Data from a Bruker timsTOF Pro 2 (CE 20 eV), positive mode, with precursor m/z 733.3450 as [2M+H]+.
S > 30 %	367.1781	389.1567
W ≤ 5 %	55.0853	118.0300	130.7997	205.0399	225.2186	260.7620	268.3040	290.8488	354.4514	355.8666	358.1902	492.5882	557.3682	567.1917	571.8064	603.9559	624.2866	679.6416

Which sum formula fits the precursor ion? C40H45N8O6+
Deduce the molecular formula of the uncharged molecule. C20H22N4O3
Degree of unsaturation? 12
Functional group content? carboxylic acid; amide; benzene ring; pyridine; pyrazole
What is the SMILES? Cc1nc2c(cnn2C(C)C)cc1C(=O)NCC(C(=O)O)c1ccccc1
Name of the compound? 3-{[6-methyl-1-(propan-2-yl)-1H-pyrazolo[3,4-b]pyridin-5-yl]formamido}-2-phenylpropanoic acid
